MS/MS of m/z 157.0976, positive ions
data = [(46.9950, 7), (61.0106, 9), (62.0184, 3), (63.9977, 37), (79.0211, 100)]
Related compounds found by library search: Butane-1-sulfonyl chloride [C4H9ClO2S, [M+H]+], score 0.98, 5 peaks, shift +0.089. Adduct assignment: [M+H-H2O]+. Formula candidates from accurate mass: C7H14N2O3 (+2.6 ppm). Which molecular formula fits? C7H14N2O3. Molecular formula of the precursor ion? C7H13N2O2+. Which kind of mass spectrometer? Orbitrap ID-X. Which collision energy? NCE 15/20/60 merged.
